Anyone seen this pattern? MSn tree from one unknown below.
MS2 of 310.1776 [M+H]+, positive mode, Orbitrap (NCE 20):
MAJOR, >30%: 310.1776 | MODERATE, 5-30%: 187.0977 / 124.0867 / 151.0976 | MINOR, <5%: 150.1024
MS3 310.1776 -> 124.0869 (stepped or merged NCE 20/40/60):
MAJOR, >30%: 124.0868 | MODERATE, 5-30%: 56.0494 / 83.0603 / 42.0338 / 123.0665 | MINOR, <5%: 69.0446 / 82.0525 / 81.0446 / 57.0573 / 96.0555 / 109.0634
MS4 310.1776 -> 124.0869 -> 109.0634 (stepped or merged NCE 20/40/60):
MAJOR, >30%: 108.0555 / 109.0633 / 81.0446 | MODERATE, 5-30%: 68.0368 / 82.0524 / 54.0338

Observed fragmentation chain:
C16H20N7+ -(C10H10N4)-> C6H10N3+ -(CH3)-> C5H7N3+
What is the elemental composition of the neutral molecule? C16H19N7. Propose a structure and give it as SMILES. n1c(C)nc2cnccc2c1N1CCN(c2nccn2C)CC1.
